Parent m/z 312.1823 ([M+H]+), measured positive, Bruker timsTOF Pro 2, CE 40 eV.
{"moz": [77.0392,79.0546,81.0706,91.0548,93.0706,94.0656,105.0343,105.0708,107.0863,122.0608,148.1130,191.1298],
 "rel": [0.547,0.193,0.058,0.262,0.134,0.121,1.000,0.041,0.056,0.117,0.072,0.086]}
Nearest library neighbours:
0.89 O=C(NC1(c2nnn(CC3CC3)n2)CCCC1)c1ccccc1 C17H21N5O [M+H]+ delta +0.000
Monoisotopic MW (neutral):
311.1746
Candidate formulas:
C17H21N5O (+1.3 ppm), C16H25NO5 (+5.6 ppm), C14H27F2NO2S (+6.3 ppm); 21 CHNOPSFCl formulas within 10 ppm
What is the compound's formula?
C17H21N5O
Identify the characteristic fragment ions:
105.0343 = benzoyl, 77.0392 = phenyl
Detected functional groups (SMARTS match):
amide; benzene ring
Putative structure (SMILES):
C1CCC(NC(=O)c2ccccc2)(c2nnn(CC(=C)C)n2)C1
